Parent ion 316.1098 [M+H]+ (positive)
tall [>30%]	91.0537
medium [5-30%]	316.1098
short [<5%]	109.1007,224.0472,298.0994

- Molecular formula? C18H18ClNO2
- What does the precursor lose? H2O (water) to 298.0994; C7H8 (toluene) to 224.0472
- Structure, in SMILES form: O=C(O)C1CN(Cc2ccccc2)CC1c1ccc(Cl)cc1
- MS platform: Orbitrap ID-X
- Which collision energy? NCE 30%
